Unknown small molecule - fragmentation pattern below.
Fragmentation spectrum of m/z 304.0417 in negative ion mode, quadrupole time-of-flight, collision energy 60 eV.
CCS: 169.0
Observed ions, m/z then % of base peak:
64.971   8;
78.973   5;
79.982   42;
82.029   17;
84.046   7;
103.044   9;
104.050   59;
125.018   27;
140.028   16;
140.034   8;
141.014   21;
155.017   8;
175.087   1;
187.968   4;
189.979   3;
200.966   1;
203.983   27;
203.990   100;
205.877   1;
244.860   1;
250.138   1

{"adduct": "[M-H]-", "neutral_mass": "305.0489", "precursor_ion": "C12H15ClNO4S-", "formula": "C12H16ClNO4S", "rdbe": "5", "smiles": "C1OCC1(CO)CNS(=O)(=O)c1ccc(C)c(Cl)c1"}
